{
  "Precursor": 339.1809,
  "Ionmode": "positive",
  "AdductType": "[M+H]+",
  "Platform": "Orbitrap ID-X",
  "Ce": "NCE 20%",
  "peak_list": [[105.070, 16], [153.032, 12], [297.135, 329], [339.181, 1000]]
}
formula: C19H22N4O2
precursor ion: C19H23N4O2+
fragments: 297.135 C16H17N4O2+
neutral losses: C3H6 (propene) to 297.135
name: 2-{[(3-ETHOXYPHENYL)METHYL]AMINO}-4-(PROPAN-2-YL)-3H,4H-PYRIDO[3,4-B]PYRAZIN-3-ONE
smiles: CCOc1cccc(CNc2nc3ccncc3n(C(C)C)c2=O)c1
